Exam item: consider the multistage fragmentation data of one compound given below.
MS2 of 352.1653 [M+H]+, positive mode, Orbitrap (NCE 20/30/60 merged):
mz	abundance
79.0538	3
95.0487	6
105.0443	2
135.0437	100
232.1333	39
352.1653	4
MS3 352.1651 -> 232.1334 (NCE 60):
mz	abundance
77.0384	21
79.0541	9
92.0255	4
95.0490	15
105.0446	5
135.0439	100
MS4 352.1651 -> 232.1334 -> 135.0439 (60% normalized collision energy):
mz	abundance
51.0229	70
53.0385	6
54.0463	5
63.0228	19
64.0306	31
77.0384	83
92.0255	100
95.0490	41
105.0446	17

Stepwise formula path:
C20H22N3O3+ -(C6H4N2O)-> C14H18NO2+ -(C6H11N)-> C8H7O2+
Formula: C20H21N3O3
Smiles: COc1ccccc1C(=O)N1CCCC(COc2cc(C#N)ccn2)C1
